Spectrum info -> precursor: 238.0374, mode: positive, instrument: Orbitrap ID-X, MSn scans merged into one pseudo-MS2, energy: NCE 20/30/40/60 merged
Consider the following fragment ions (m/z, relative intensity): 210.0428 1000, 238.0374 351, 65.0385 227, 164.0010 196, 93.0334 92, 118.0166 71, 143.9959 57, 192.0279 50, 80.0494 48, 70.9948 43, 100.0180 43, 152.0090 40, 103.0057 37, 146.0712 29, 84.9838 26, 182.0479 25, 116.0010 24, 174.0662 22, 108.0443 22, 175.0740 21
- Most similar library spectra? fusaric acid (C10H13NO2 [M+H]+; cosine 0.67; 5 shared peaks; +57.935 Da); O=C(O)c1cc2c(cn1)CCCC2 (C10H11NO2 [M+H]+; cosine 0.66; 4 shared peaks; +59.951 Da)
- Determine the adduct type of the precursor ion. [M+H]+
- Elemental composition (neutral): C10H8ClN3O2
- MS2 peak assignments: 210.0428 C9H9ClN3O+, 164.0010 C7H3ClN3+
- Putative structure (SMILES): O=C(O)c1cc(C2CC2)nc2c(Cl)cnn12
- Proper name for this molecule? 3-chloro-5-cyclopropylpyrazolo[1,5-a]pyrimidine-7-carboxylic acid
